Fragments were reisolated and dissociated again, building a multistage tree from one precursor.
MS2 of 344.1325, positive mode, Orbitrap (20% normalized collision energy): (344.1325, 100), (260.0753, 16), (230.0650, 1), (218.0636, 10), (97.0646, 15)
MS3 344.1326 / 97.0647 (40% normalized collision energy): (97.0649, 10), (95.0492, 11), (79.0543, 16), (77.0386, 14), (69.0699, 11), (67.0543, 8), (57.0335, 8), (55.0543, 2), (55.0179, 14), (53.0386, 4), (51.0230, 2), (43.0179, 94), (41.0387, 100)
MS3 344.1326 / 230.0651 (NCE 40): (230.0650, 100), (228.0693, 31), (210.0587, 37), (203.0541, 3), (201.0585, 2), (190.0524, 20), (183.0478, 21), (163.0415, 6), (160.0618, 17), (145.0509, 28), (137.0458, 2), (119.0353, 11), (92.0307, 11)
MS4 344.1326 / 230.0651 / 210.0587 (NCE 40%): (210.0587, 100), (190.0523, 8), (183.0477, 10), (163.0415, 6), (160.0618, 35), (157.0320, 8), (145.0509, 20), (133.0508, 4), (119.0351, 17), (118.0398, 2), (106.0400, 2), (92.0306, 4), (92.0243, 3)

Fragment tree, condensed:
C14H17F3N5O2+, minus C8H8F3N5O gives C6H9O+
C14H17F3N5O2+, minus C6H10O2 gives C8H7F3N5+, minus FH gives C8H6F2N5+
Selected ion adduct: [M+H]+. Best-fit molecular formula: C14H16F3N5O2. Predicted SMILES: FC(F)(F)c1nc(N2CCOC3(CCCOC3)C2)c2[nH]cnc2n1.
